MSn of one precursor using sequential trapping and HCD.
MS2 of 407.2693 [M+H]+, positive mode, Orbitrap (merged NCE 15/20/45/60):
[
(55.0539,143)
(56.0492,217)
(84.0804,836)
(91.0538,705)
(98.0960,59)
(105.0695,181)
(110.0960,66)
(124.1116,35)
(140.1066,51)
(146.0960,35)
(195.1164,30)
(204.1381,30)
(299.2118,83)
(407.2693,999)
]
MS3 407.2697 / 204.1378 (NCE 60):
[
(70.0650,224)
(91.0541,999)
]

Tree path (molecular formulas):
C26H35N2O2+, minus C13H17NO gives C13H18NO+
Q: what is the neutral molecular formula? C26H34N2O2. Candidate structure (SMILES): Cc1cccc(CC(=O)N2CCC(N3CCCC3COCc3ccccc3)CC2)c1.
